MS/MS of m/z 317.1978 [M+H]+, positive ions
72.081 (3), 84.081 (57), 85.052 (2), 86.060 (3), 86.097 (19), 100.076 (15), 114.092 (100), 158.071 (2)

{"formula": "C17H24N4O2", "fragments": "114.092 C6H12NO+; 100.076 C5H10NO+; 86.097 C5H12N+; 86.060 C4H8NO+; 84.081 C5H10N+; 72.081 C4H10N+", "smiles": "CCCNc1ccc(C#N)cc1NC(=O)C1CN(CC)CCO1", "instrument": "Bruker timsTOF Pro 2", "collision_energy": "40 eV", "ccs": "191.1"}
